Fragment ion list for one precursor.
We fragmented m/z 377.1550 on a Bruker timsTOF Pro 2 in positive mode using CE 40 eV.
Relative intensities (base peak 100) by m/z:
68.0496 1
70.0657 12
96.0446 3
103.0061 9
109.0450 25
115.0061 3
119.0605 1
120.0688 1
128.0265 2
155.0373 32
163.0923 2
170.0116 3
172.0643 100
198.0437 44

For [M+H]+ the neutral molecule weighs 377.1550 - 1.0073 = 376.1477.
formula_candidates=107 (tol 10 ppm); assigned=C19H22ClFN4O; error=+2.9 ppm; rdbe=10
Assign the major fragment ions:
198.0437 C8H9ClN3O+, loss of C11H14FN
170.0116 C6H5ClN3O+, loss of C13H18FN
155.0373 C7H8ClN2+, loss of C12H15FN2O
115.0061 C4H4ClN2+, loss of C15H19FN2O
109.0450 C7H6F+, loss of C12H17ClN4O; fluorobenzyl
103.0061 C3H4ClN2+, loss of C16H19FN2O
70.0657 C4H8N+, loss of C15H15ClFN3O; pyrrolinium (proline/pyrrolidine immonium)
The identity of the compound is O=C(NCC1(c2ccc(F)cc2)CCC1)N1CCC(n2cc(Cl)cn2)C1, formula C19H22ClFN4O.
